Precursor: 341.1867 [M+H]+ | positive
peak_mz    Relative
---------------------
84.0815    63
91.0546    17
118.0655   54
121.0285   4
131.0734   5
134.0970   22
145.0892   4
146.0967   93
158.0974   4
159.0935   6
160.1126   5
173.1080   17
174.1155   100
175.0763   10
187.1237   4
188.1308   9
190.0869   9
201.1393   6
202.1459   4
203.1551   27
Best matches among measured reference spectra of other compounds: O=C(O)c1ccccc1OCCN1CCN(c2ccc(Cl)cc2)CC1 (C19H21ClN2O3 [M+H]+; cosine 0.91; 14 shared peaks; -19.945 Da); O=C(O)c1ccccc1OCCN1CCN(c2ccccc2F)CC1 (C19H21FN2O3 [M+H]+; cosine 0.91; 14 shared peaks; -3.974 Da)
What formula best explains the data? C20H24N2O3
Determine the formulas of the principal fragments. 203.1551 C13H19N2+, 174.1155 C11H14N2+, 146.0967 C10H12N+, 118.0655 C8H8N+, 84.0815 C5H10N+
Structure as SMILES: Cc1cccc(N2CCN(CCOc3ccccc3C(=O)O)CC2)c1
Which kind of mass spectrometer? Bruker timsTOF Pro 2
Which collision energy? 40 eV
CCS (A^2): 184.2
